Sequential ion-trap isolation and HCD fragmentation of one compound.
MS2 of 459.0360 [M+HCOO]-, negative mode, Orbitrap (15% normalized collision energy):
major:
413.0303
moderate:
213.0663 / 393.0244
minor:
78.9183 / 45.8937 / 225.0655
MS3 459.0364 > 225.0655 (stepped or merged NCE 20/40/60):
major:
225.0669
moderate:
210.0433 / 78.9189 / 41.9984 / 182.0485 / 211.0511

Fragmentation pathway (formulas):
C21H17BrFN2O4- -(C8H8BrFO2)-> C13H9N2O2-
Q: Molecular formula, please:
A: C20H16BrFN2O2
Q: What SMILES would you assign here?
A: Cn1cc(C(=O)NC2CC2c2ccc(Br)c(F)c2)c2ccccc2c1=O
